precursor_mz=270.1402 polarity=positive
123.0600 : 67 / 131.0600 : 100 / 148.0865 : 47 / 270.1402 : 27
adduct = [M+H]+
neutral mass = 269.1328
formula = C16H16FN3
precursor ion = C16H17FN3+
rdbe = 10
groups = secondary amine, benzene ring, pyrazole, aryl fluoride
smiles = CC(NCc1ccc2cn[nH]c2c1)c1ccccc1F
instrument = Orbitrap ID-X
collision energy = 15% (normalized)
